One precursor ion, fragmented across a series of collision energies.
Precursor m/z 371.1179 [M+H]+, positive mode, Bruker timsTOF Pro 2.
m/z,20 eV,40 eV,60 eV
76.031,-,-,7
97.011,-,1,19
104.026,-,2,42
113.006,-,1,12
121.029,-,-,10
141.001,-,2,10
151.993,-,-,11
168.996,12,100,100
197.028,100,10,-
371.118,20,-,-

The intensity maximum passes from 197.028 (C9H9O3S+) at low energy to 168.996 (C7H5O3S+) at high energy.
Question: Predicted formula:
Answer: C18H18N4O3S
Question: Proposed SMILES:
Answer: CCS(=O)(=O)c1ccccc1C(=O)Nc1cccc(-c2n[nH]c(C)n2)c1
